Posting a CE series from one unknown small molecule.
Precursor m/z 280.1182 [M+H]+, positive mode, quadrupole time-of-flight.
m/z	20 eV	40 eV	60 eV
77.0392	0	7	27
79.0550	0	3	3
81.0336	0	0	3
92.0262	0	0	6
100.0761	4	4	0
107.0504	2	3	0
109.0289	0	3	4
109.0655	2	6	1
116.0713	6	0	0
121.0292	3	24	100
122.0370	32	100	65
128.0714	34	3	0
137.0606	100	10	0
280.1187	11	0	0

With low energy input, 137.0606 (C8H9O2+) is the prominent product ion; with high energy input, 121.0292 (C7H5O2+) is.
fragments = 137.0606 C8H9O2+, 128.0714 C6H10NO2+, 122.0370 C7H6O2+, 121.0292 C7H5O2+, 77.0392 C6H5+
formula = C14H17NO5
smiles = COc1ccccc1OCC(=O)N(CC(=O)O)C1CC1
